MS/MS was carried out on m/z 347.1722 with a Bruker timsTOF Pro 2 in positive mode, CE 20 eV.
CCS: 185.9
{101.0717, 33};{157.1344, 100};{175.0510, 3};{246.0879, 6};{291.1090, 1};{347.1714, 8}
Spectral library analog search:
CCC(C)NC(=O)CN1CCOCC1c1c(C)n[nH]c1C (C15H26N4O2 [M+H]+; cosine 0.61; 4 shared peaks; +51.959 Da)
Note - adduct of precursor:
[M+H]+
What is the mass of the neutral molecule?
346.1641
Formula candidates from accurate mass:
C17H22N4O4 (+2.4 ppm), C15H24F2N4OS (+3.0 ppm), C10H19FN10O3 (+6.8 ppm), C16H25F2N2O2P (+8.0 ppm); 52 CHNOPSFCl formulas within 10 ppm
What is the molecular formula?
C17H22N4O4
What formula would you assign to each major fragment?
246.0879 C12H12N3O3+, 175.0510 C9H7N2O2+, 157.1344 C8H17N2O+, 101.0717 C4H9N2O+
Functional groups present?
amide, tertiary amine, benzene ring
Any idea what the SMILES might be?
c1cc(-c2noc(CN(C)CC(=O)NC(C)(C)C)n2)cc2c1OCO2
